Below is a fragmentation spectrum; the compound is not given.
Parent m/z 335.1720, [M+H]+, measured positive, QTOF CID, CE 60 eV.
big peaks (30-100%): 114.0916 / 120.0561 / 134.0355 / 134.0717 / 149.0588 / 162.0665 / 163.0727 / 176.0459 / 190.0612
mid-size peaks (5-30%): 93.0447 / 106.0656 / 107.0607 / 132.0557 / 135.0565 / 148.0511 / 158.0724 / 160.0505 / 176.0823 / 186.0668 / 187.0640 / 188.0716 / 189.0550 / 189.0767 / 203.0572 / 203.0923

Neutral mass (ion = [M+H]+): 335.1720 - 1.0073 = 334.1647 Da.
Taking C16H22N4O4 from the 34 candidates at 10 ppm (+1.9 ppm error, RDBE 8).
Explained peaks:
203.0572 C9H7N4O2+, loss of C7H16O2
190.0612 C9H8N3O2+, loss of C7H15NO2
189.0767 C9H9N4O+, loss of C7H14O3
176.0459 C8H6N3O2+, loss of C8H17NO2
162.0665 C8H8N3O+, loss of C8H15NO3
148.0511 C7H6N3O+, loss of C9H17NO3
134.0717 C7H8N3+, loss of C9H15NO4
120.0561 C6H6N3+, loss of C10H17NO4
114.0916 C6H12NO+, loss of C10H11N3O3
Our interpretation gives ethyl 2-methyl-5-[(3-methylmorpholin-4-yl)methyl]-7-oxo-4H,7H-pyrazolo[1,5-a]pyrimidine-3-carboxylate (C16H22N4O4): CCOC(=O)c1c(C)nn2c(=O)cc(CN3CCOCC3C)[nH]c12
